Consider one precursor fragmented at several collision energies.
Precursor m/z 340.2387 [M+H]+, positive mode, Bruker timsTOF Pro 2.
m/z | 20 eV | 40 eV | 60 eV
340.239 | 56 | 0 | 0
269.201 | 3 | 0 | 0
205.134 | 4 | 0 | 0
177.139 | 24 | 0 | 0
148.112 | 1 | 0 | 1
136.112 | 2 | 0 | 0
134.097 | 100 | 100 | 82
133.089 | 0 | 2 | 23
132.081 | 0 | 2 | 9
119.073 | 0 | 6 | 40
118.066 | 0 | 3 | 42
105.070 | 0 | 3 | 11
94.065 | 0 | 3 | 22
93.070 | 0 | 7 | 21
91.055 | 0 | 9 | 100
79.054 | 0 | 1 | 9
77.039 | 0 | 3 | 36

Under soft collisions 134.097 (C9H12N+) leads; under hard collisions 91.055 (C7H7+) leads.
State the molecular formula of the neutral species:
C21H29N3O
Identified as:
2-({[3-(dimethylamino)phenyl]methyl}(methyl)amino)-N-(2-ethyl-6-methylphenyl)acetamide
Q: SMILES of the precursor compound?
c1cc(C)c(NC(=O)CN(C)Cc2cccc(N(C)C)c2)c(CC)c1
